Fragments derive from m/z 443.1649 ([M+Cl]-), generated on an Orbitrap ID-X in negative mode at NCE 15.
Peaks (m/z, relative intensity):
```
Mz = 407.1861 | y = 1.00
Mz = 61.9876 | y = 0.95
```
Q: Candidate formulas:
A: C26H24N4O (+1.2 ppm), C13H31F2N4O6P (+1.4 ppm), C14H27F2N8O2P (-1.9 ppm), C20H34F2O2S2 (-3.3 ppm), C25H28O5 (+4.5 ppm); 54 CHNOPSFCl formulas within 5 ppm
Q: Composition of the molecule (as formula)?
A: C26H24N4O
Q: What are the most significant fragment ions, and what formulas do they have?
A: 407.1861 C26H23N4O-
Q: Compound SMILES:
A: O=C(CCn1ccc2ccccc21)NC(Cc1ccccc1)c1nc2ccccc2[nH]1
